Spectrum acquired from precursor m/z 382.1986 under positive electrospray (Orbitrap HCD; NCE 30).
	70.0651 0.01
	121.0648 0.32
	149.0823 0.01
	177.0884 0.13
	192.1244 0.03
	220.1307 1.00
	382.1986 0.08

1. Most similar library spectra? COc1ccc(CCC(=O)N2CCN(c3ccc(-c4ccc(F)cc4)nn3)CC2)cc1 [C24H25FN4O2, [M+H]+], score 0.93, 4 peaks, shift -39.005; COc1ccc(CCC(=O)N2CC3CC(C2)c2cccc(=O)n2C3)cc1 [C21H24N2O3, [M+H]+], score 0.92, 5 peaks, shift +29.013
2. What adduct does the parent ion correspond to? [M+H]+
3. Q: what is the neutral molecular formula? C19H23N7O2
4. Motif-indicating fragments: 121.0648 = methoxybenzyl
5. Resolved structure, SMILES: COc1ccc(CCC(=O)N2CCN(c3ncnc4c3nnn4C)CC2)cc1
